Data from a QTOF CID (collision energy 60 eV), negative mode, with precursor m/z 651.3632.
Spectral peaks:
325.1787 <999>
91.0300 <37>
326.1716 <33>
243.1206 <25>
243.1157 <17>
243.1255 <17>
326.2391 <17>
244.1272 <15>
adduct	[2M-H]-
formula	C17H22N6O
smiles	CN1CCCC(CNC(=O)c2cc(C#N)c[nH]2)C1c1ccnn1C
